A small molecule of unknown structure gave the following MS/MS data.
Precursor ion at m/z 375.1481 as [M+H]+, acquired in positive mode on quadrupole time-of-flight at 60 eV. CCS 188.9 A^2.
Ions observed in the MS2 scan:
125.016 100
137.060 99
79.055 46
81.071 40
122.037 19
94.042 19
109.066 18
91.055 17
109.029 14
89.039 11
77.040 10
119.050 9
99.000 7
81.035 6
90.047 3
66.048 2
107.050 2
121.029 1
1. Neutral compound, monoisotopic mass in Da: 374.1397
2. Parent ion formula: C20H24ClN2O3+
3. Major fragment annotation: 137.060 C8H9O2+, 125.016 C7H6Cl+, 109.066 C7H9O+, 81.071 C6H9+, 79.055 C6H7+
4. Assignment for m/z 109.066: C7H9O+
5. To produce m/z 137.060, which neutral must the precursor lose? C12H15ClN2O
6. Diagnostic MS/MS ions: 125.016 = chlorobenzyl; 91.055 = benzyl/tropylium; 77.040 = phenyl
7. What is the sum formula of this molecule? C20H23ClN2O3
8. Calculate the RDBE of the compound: 10
9. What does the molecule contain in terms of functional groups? amide; benzene ring; piperazine; furan; aryl chloride
10. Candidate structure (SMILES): c1(C(=O)N2CCN(C(=O)Cc3ccccc3Cl)CC2)ccoc1C(C)C
11. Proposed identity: 2-(2-chlorophenyl)-1-{4-[2-(propan-2-yl)furan-3-carbonyl]piperazin-1-yl}ethan-1-one
